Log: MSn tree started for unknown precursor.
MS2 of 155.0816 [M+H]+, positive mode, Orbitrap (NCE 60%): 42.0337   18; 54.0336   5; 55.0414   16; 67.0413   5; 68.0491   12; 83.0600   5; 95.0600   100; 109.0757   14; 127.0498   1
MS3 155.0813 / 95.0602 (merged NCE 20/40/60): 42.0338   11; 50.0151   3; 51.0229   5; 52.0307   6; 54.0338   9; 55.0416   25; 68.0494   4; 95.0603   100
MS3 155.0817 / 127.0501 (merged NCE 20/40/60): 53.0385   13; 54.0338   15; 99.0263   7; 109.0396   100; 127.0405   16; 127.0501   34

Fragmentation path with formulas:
C7H11N2O2+, minus C2H4O2 gives C5H7N2+
C7H11N2O2+, minus C2H4 gives C5H7N2O2+
formula	C7H10N2O2
smiles	Cn1ccc(CCC(=O)O)n1
